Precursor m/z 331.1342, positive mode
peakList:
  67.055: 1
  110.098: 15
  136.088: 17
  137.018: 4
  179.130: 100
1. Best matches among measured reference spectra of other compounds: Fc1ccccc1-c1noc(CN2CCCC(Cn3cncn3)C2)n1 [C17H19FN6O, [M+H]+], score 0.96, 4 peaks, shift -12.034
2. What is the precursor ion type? [M+H]+
3. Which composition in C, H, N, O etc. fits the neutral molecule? C15H18N6OS
4. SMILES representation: c1ncn(CC2CCCN(Cc3nc(-c4ccsc4)no3)C2)n1
5. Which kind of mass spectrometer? Bruker timsTOF Pro 2
6. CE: 40 eV
7. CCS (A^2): 177.0
